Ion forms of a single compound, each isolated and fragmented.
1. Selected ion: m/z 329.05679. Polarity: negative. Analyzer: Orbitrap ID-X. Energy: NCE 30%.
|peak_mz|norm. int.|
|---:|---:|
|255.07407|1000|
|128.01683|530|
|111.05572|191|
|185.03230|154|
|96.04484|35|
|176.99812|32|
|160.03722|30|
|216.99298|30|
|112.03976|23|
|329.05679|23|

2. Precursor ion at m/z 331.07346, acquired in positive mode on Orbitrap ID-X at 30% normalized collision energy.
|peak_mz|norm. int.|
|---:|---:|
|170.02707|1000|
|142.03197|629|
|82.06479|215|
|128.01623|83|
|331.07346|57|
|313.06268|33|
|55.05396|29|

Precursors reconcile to 330.0641 from 329.05679 as [M-H]-; 330.0662 from 331.07346 as [M+H]+.
{"formula": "C14H13F3N2O2S", "fragments": "from the [M-H]- precursor, 128.01683 C5H6NOS-; 96.04484 C5H6NO-", "smiles": "n1c(SCC(=O)Nc2cccc(C(F)(F)F)c2)oc(C)c1C", "name": "2-[(4,5-dimethyl-1,3-oxazol-2-yl)sulfanyl]-N-[3-(trifluoromethyl)phenyl]acetamide"}
